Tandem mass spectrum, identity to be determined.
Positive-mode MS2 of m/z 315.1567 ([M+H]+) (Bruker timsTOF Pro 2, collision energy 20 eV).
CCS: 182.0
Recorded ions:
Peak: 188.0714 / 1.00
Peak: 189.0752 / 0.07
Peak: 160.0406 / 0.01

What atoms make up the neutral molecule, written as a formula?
C15H18N6O2
Tentative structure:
CCOc1ccc2cc(C(=O)NC(C)c3nnnn3C)[nH]c2c1
Q: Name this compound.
6-ethoxy-N-[1-(1-methyl-1H-1,2,3,4-tetrazol-5-yl)ethyl]-1H-indole-2-carboxamide
